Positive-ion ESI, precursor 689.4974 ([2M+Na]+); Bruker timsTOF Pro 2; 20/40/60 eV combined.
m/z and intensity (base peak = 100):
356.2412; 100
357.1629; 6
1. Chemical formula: C18H31N5O
2. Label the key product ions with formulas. 356.2412 C18H31N5NaO+
